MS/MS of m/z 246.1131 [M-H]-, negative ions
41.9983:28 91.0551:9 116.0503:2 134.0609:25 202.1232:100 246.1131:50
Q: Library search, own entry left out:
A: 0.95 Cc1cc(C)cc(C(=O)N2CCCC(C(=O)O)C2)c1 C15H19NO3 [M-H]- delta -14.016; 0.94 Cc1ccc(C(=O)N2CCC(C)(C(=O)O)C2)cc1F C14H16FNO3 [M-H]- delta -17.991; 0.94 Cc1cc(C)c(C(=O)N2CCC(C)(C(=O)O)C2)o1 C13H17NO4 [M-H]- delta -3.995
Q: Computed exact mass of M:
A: 247.1208
Q: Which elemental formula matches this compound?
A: C14H17NO3
Q: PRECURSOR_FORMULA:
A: C14H16NO3-
Q: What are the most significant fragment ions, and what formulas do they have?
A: 202.1232 C13H16NO-, 134.0609 C8H8NO-, 91.0551 C7H7-, 41.9983 CNO-
Q: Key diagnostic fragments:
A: 41.9983 = cyanate
Q: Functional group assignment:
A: carboxylic acid, amide, benzene ring, piperidine
Q: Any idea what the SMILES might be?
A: Cc1ccc(C(=O)N2CCCC(C(=O)O)C2)cc1
Q: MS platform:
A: Orbitrap ID-X, MSn scans merged into one pseudo-MS2
Q: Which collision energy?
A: merged NCE 20/30/40/60
